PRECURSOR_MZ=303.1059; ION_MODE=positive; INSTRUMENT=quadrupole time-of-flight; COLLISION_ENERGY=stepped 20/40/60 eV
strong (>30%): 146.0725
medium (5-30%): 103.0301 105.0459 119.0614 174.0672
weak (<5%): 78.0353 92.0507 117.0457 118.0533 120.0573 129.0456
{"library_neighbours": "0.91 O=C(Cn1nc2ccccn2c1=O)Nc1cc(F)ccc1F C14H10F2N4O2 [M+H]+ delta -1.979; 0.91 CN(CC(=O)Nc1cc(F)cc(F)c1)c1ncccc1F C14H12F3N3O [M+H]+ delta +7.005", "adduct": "[M+H]+", "formula": "C15H12F2N4O", "precursor_ion": "C15H13F2N4O+", "smiles": "c1cnc(N(C)CC(=O)Nc2cc(F)cc(F)c2)c(C#N)c1"}
